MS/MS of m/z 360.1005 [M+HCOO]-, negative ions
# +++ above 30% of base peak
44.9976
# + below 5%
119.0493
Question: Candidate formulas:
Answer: C18H18ClNO2 (-1.0 ppm), C9H22N3O5PS (+1.6 ppm), C13H21ClF3NS (-3.9 ppm); 25 CHNOPSFCl formulas within 5 ppm
Question: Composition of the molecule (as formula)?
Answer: C18H18ClNO2
Question: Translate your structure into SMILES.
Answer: O=C(CCc1cccc(Cl)c1)NCC1COc2ccccc21
Question: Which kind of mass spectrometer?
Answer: Orbitrap ID-X
Question: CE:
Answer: NCE 60%
